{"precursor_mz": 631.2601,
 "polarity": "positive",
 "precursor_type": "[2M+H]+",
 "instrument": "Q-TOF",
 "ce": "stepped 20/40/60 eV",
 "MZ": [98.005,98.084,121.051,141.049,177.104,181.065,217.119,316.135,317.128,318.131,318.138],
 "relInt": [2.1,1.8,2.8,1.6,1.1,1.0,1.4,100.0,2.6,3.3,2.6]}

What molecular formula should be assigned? C14H17N7S
Peak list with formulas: 316.135 C14H18N7S+
Connectivity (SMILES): CC1CN(Cc2cscn2)CCN1c1ccc2nncn2n1
